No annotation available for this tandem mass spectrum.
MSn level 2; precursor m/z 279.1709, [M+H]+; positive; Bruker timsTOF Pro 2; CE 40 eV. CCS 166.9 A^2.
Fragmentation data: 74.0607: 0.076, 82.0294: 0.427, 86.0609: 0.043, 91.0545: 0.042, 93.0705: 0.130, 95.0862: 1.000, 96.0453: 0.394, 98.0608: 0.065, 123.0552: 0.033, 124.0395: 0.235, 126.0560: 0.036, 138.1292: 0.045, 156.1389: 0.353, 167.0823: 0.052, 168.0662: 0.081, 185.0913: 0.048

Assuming [M+H]+, subtracting the adduct gives 279.1709 - 1.0073 = 278.1636 Da for the neutral.
For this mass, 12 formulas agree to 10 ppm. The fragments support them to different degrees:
C8H22N8OS -0.4 ppm, 87%
C15H22N2O3 +2.1 ppm, 100%
C9H23N6O2P +5.8 ppm, 89%
C8H19FN8O2 +7.6 ppm, 87%
Note: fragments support C15H22N2O3 best. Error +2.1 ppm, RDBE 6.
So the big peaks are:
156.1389 C9H18NO+, loss of C6H5NO2
124.0395 C6H6NO2+, loss of C9H17NO
96.0453 C5H6NO+, loss of C10H17NO2
95.0862 C7H11+, loss of C8H12N2O3
82.0294 C4H4NO+, loss of C11H19NO2
Structural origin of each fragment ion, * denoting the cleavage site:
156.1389 *N1CCOC2(CCCCC2)C1
124.0395 *C(=O)Cc1cc(C)no1
96.0453 *Cc1cc(C)no1
95.0862 *CC1(*)CCCCC1
In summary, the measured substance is Cc1cc(CC(=O)N2CCOC3(CCCCC3)C2)on1, of composition C15H22N2O3.
